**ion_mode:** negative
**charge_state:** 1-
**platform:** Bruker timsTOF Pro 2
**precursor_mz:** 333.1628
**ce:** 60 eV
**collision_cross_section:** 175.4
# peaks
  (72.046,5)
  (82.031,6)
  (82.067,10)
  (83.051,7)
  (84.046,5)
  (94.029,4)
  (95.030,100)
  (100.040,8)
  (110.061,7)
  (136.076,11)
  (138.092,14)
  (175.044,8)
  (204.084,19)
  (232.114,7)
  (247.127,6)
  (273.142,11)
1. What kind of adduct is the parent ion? [M-H]-
2. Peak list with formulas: 273.142 C16H18FN2O-; 204.084 C12H11FNO-; 138.092 C8H12NO-; 136.076 C8H10NO-; 95.030 C6H4F-
3. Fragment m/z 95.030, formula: C6H4F-
4. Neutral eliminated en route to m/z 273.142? C2H4O2
5. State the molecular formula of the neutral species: C18H23FN2O3
6. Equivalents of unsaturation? 8
7. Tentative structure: CC(=O)N1CC(O)CC1C(=O)NC1(c2ccc(F)cc2)CCCC1
8. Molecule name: (2R,4R)-1-acetyl-N-[1-(4-fluorophenyl)cyclopentyl]-4-hydroxypyrrolidine-2-carboxamide
